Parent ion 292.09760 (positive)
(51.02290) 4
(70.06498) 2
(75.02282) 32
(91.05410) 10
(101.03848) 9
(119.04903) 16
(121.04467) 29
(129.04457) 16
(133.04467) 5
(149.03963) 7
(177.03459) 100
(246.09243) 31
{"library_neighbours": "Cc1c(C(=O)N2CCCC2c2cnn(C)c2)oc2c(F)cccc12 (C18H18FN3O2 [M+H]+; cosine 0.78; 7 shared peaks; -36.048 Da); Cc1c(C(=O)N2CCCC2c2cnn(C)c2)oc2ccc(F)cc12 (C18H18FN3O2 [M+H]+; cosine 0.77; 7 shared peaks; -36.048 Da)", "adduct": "[M+H]+", "formula": "C15H14FNO4", "precursor_ion": "C15H15FNO4+", "fragments": "246.09243 C14H13FNO2+; 177.03459 C10H6FO2+; 149.03963 C9H6FO+; 133.04467 C9H6F+; 121.04467 C8H6F+; 101.03848 C8H5+; 51.02290 C4H3+", "smiles": "Cc1c(C(=O)N2CCCC2C(=O)O)oc2c(F)cccc12", "instrument": "Orbitrap ID-X, MSn scans merged into one pseudo-MS2", "collision_energy": "NCE 20/30/40/60 merged"}
